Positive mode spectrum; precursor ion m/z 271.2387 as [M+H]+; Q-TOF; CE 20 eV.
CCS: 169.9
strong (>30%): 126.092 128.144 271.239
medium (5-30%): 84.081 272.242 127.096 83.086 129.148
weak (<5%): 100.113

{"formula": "C15H30N2O2", "smiles": "CC(C)CC(CCO)CNC(=O)N1CCCC1(C)C"}
